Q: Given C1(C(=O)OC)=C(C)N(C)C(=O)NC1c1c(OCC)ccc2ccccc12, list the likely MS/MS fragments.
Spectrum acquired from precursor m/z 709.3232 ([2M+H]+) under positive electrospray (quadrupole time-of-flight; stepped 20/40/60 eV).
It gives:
{mass=151.051 ab=7 label=C7H7N2O2+ | mass=156.066 ab=36 label=C7H10NO3+ | mass=183.076 ab=82 label=C8H11N2O3+ | mass=221.062 ab=4 | mass=226.087 ab=29 label=C14H12NO2+ | mass=252.103 ab=21 label=C16H14NO2+ | mass=253.084 ab=10 label=C16H13O3+ | mass=280.134 ab=15 label=C18H18NO2+ | mass=281.117 ab=36 label=C18H17O3+ | mass=312.160 ab=56 label=C19H22NO3+ | mass=355.165 ab=100 label=C20H23N2O4+}
CCS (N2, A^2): 251.1
